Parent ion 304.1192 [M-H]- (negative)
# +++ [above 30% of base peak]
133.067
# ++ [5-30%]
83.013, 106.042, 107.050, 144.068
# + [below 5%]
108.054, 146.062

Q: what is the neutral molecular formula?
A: C16H19NO5
Q: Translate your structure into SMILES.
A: O=C(O)CC1COCCN1C(=O)C1CCOc2ccccc21
Q: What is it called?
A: 2-[4-(3,4-dihydro-2H-1-benzopyran-4-carbonyl)morpholin-3-yl]acetic acid
Q: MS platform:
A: Bruker timsTOF Pro 2
Q: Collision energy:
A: 60 eV
Q: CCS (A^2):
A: 178.3
